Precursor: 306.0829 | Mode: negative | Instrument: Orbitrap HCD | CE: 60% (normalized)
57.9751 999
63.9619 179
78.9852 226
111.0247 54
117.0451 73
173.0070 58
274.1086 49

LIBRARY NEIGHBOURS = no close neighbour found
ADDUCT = [M-H]-
NEUTRAL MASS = 307.0892
CANDIDATE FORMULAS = C17H19Cl2N (+2.3 ppm), C10H12F3N5O3 (+3.1 ppm), C16H13N5S (+3.3 ppm); 25 CHNOPSFCl formulas within 5 ppm
FORMULA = C16H13N5S
PRECURSOR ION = C16H12N5S-
GROUPS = benzene ring, pyridine, imidazole
SMILES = n1(-c2ccccc2)c(-c2c(C)nc3ccccn23)n[nH]c1=S
